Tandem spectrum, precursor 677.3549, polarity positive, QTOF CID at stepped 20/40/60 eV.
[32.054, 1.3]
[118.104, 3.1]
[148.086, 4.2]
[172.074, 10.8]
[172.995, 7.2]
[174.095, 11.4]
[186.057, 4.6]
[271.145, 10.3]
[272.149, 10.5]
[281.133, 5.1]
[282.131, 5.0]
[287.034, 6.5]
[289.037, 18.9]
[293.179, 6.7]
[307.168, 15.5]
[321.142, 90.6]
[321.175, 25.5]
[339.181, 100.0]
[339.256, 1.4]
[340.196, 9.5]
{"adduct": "[2M+H]+", "neutral_mass": "338.1743", "formula": "C19H22N4O2", "fragments": "339.181 C19H23N4O2+, 186.057 C11H8NO2+, 172.074 C11H10NO+", "smiles": "Cc1nc(C)c(C(=O)NC2CCN(Cc3ccccc3)C2=O)nc1C", "name": "N-(1-benzyl-2-oxopyrrolidin-3-yl)-3,5,6-trimethylpyrazine-2-carboxamide"}
